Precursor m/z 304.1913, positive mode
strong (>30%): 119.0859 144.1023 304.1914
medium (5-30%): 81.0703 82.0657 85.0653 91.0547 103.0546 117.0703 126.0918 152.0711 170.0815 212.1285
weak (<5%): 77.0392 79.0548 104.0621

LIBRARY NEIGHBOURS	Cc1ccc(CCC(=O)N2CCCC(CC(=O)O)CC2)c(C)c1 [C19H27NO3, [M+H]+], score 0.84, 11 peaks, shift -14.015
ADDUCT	[M+H]+
CANDIDATE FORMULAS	C11H25N7OS (-0.3 ppm), C18H25NO3 (+1.9 ppm), C8H23F2N7O3 (+3.2 ppm); 12 CHNOPSFCl formulas within 10 ppm
FORMULA	C18H25NO3
RDBE	7
GROUPS	carboxylic acid, amide, benzene ring, piperidine
SMILES	N1(C(=O)CC(C)c2ccccc2C)CCC(CC(=O)O)CC1
INSTRUMENT	Bruker timsTOF Pro 2
COLLISION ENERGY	stepped 20/40/60 eV
CCS	175.7
